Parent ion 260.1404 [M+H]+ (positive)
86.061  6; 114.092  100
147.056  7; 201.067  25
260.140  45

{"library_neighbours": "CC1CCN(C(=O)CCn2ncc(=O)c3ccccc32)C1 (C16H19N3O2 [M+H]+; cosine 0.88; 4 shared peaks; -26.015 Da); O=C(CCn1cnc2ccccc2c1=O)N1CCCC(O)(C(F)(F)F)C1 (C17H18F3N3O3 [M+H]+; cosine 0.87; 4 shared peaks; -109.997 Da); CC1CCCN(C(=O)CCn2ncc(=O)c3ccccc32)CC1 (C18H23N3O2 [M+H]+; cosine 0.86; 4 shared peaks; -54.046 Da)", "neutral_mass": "259.1321", "formula": "C14H17N3O2", "smiles": "CCN(C)C(=O)CCn1cnc2ccccc2c1=O", "instrument": "Bruker timsTOF Pro 2", "collision_energy": "20 eV", "ccs": "158.4"}
